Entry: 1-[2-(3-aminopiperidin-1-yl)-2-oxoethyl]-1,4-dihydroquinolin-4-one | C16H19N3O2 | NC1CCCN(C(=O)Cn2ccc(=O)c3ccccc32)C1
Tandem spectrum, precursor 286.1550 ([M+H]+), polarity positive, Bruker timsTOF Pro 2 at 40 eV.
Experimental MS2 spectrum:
> 30 %: m/z 84.082 [C5H10N+], 158.060 [C10H8NO+], 186.056 [C11H8NO2+]
5–30 %: m/z 82.066 [C5H8N+], 113.108 [C6H13N2+], 130.065 [C9H8N+], 146.060 [C9H8NO+], 286.154 [C16H20N3O2+]
≤ 5 %: m/z 68.050 [C4H6N+], 70.067 [C4H8N+], 96.082 [C6H10N+], 99.092 [C5H11N2+], 104.049 [C7H6N+], 117.058 [C8H7N+], 132.045, 141.102 [C7H13N2O+]
CCS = 232.9
